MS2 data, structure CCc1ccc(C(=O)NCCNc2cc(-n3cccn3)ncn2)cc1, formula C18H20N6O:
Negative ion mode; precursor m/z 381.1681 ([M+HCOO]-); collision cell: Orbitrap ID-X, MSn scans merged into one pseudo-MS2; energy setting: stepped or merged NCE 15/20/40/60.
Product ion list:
big peaks | 160.0624 [C7H6N5-], 335.1623 [C18H19N6O-]
mid-size peaks | 44.9977
small peaks | 133.0512 [C6H5N4-], 148.0765 [C9H10NO-]
